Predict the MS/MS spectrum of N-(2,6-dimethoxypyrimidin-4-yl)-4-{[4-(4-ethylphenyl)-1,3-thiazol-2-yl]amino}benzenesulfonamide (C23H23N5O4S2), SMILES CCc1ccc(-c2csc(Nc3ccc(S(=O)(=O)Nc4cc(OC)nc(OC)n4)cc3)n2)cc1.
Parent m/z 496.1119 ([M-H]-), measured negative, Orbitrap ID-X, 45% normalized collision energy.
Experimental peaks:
66.009 5
92.025 14 C4H2N3-
117.045 13
122.035 75 C5H4N3O-
153.054 64
154.062 5 C6H8N3O2-
278.088 7
279.096 100 C17H15N2S-
496.115 10
